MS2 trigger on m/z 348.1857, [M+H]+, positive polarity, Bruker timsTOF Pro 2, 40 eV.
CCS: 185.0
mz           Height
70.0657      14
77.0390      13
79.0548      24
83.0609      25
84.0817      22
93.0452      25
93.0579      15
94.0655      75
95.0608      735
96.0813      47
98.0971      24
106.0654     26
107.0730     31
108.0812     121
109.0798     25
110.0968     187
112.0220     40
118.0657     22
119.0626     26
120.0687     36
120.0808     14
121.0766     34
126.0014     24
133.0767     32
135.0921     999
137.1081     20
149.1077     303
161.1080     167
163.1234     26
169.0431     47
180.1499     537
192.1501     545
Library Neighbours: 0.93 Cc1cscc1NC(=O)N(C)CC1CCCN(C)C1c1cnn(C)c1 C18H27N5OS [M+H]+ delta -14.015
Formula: C17H25N5OS
Fragments: 192.1501 C11H18N3+, 180.1499 C10H18N3+, 161.1080 C10H13N2+, 149.1077 C9H13N2+, 135.0921 C8H11N2+, 110.0968 C7H12N+, 108.0812 C7H10N+, 95.0608 C5H7N2+
Smiles: c1nn(C)cc1C1C(CN(C)C(=O)Nc2ccsc2)CCCN1C
